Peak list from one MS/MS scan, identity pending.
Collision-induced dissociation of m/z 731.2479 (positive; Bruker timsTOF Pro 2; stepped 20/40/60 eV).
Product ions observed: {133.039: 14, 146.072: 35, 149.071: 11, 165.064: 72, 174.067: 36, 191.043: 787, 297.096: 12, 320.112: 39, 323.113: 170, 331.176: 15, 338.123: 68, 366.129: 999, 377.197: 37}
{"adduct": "[2M+H]+", "formula": "C15H14F3N7O", "smiles": "Cc1nn(CC(F)(F)F)cc1C(=O)Nc1cccc(-n2nnnc2C)c1"}
